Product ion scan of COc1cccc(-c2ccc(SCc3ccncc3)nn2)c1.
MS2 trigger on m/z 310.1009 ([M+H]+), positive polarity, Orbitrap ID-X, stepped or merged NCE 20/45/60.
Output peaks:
<310.102, 100>
<117.057, 50>
<276.113, 33>
<93.057, 21>
<124.021, 16>
<277.122, 15>
<249.115, 7>
<80.049, 6>
<187.086, 6>
<200.094, 3>
<171.080, 3>
<261.090, 3>
<128.062, 3>
<90.046, 2>
